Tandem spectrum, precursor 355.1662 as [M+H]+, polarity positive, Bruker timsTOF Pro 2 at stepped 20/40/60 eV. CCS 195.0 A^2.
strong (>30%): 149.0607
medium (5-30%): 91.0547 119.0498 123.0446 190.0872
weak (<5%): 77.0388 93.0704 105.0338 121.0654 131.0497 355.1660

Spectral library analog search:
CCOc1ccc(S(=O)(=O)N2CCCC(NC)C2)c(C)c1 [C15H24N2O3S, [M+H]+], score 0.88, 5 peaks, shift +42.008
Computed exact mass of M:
354.1580
Anyone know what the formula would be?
C20H22N2O4
Substructure-indicative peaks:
91.0547 = benzyl/tropylium; 77.0388 = phenyl
Functional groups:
amide; benzene ring
In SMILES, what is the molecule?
C(=O)(CCNC(=O)c1ccccc1C)NCc1ccc2c(c1)OCCO2
